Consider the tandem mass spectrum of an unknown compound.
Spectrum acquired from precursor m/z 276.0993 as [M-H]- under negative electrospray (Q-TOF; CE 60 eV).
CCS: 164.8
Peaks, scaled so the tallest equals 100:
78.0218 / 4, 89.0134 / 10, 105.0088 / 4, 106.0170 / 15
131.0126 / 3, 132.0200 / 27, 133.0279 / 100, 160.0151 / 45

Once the [M-H]- adduct is accounted for, M = 276.0993 + 1.0073 = 277.1066 Da.
How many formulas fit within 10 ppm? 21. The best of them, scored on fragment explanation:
C13H15N3O4 +1.2 ppm, 100%
C11H17F2N3OS +1.9 ppm, 85%
C11H12FN7O -7.8 ppm, 100%
C12H18F2NO2P +8.1 ppm, 90%
Rather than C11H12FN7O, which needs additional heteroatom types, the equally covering C13H15N3O4 is selected (+1.2 ppm, RDBE 8).
Formulas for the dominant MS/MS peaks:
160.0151 C7H2N3O2-, loss of C6H12O2
132.0200 C6H2N3O-, loss of C7H12O3
89.0134 C5HN2-, loss of C8H13NO4
Fragment-to-structure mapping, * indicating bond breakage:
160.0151 *C(=O)Nc1cnc2onc(*)c2c1
132.0200 *Nc1cnc2onc(*)c2c1
Thus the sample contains 3-methyl-4-({3-methyl-[1,2]oxazolo[5,4-b]pyridin-5-yl}carbamoyl)butanoic acid (C13H15N3O4), drawn as Cc1noc2ncc(NC(=O)CC(C)CC(=O)O)cc12.
